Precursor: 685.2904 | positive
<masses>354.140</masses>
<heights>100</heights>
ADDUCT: [2M+Na]+
FORMULA: C15H20F3N3O2
INSTRUMENT: Bruker timsTOF Pro 2
COLLISION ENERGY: 40 eV
CCS: 261.4
